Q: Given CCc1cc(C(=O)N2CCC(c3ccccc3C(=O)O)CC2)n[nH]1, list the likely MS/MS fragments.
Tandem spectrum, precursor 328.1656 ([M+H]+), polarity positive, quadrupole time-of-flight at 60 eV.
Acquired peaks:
peaks:
- [67.0292, 3]
- [108.0323, 6]
- [115.0547, 2]
- [117.0701, 3]
- [123.0559, 100]
- [128.0621, 7]
- [143.0859, 5]
Ion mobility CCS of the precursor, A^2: 181.4
